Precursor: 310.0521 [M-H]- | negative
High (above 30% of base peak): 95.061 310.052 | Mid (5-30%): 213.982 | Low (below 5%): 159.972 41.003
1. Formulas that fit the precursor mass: C9H11F6NO4 (+0.5 ppm), C14H15Cl2N3O (+0.5 ppm), C10H7F6N5 (-3.8 ppm), C11H19FNO2PS2 (+4.8 ppm), C12H20Cl2NO2P (-4.8 ppm); 35 CHNOPSFCl formulas within 5 ppm
2. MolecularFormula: C14H15Cl2N3O
3. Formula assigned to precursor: C14H14Cl2N3O-
4. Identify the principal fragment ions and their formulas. 213.982 C9H6Cl2NO-; 159.972 C6H4Cl2N-; 95.061 C5H7N2-
5. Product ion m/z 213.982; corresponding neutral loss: C5H8N2
6. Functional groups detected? amide; benzene ring; pyrazole; aryl chloride
7. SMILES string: Cc1cc(C)n(CCC(=O)Nc2cc(Cl)cc(Cl)c2)n1
8. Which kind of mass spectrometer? Orbitrap ID-X
9. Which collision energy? stepped or merged NCE 20/45/60
